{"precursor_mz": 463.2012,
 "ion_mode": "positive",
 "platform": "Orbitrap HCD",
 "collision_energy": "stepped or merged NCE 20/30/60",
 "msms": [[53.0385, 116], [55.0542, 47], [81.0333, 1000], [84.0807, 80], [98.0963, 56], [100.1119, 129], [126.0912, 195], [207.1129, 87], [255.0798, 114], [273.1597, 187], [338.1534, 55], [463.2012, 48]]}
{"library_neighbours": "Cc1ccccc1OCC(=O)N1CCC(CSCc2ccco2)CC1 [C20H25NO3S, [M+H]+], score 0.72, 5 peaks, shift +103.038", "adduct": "[M+H]+", "candidate_formulas": "C22H30N4O5S (+0.5 ppm), C16H33Cl2FN6O4 (+3.2 ppm), C20H27FN8O2S (-4.9 ppm); 111 CHNOPSFCl formulas within 5 ppm", "formula": "C22H30N4O5S", "fragments": "255.0798 C11H15N2O3S+, 207.1129 C11H15N2O2+, 126.0912 C7H12NO+, 100.1119 C6H14N+, 98.0963 C6H12N+, 84.0807 C5H10N+, 81.0333 C5H5O+, 53.0385 C4H5+", "rdbe": "10", "groups": "amide; sulfonamide; piperidine; furan", "smiles": "O=C(NCc1ccco1)C1CCCN(S(=O)(=O)c2c[nH]c(C(=O)N3CCCCCC3)c2)C1", "name": "1-{[5-(AZEPANE-1-CARBONYL)-1H-PYRROL-3-YL]SULFONYL}-N-[(FURAN-2-YL)METHYL]PIPERIDINE-3-CARBOXAMIDE"}
